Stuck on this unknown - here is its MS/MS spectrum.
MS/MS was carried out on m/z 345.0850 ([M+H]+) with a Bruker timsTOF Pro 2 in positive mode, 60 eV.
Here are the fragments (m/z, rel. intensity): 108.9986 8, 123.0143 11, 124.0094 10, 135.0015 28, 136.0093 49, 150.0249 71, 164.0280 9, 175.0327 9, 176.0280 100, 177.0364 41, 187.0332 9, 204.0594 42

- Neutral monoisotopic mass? 344.0766
- Precursor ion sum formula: C16H17N4OS2+
- Fragmentation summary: 204.0594 C10H10N3S+, 187.0332 C10H7N2S+, 177.0364 C10H9OS+, 176.0280 C8H6N3S+, 150.0249 C7H6N2S+, 136.0093 C6H4N2S+, 135.0015 C6H3N2S+, 123.0143 C6H5NS+
- Which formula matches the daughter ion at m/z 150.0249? C7H6N2S+
- If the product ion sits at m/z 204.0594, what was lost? C6H7NOS
- Anyone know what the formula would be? C16H16N4OS2
- What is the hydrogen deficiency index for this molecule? 11
- Please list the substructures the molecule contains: amide; aniline nitrogen; pyrrolidine; thiophene; pyrimidine
- Annotated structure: Cc1cc(NC(=O)C2CCCN2c2ncnc3sccc23)cs1
